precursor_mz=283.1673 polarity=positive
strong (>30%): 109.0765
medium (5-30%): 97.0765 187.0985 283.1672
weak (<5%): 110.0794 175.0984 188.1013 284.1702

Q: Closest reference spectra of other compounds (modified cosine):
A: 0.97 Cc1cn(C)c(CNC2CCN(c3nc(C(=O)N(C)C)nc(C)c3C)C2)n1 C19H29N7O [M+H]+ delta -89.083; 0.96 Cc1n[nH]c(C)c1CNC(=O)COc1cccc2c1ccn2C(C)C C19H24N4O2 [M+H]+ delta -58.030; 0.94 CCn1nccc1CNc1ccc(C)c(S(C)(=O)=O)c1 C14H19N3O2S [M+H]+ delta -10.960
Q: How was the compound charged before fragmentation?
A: [M+H]+
Q: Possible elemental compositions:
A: C13H27ClO4 (+0.8 ppm), C12H19FN6O (-1.5 ppm), C15H18N6 (+2.6 ppm), C11H23FN2O5 (+3.3 ppm), C14H28ClFS (+5.7 ppm); 18 CHNOPSFCl formulas within 10 ppm
Q: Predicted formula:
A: C15H18N6
Q: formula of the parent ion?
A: C15H19N6+
Q: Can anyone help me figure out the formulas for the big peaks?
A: 187.0985 C10H11N4+; 175.0984 C9H11N4+; 109.0765 C6H9N2+; 97.0765 C5H9N2+
Q: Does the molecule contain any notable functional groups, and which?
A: aniline nitrogen, benzene ring, pyrazole
Q: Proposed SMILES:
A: Cn1ncc(CNc2cccc(-c3ncn(C)n3)c2)c1C
Q: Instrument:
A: Bruker timsTOF Pro 2
Q: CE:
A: 20/40/60 eV combined
Q: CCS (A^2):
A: 163.2
